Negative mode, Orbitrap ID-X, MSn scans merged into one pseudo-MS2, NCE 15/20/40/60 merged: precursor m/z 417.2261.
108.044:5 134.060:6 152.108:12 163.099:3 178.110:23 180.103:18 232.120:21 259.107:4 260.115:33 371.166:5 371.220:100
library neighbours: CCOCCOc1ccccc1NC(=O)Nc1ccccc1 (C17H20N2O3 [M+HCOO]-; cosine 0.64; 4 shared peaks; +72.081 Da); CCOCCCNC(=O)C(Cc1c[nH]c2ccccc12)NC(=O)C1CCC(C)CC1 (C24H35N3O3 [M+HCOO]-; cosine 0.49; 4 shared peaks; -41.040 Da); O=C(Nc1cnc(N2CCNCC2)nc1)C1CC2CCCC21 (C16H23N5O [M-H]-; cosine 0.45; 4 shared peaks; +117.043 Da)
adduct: [M+HCOO]-
formula: C19H28N6O2
neutral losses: CH2O2 (formic acid from the adduct) to 371.220
smiles: O=C(Nc1cnc(N2CCNCC2)nc1)C1CC(=O)N(C2CCCCC2)C1
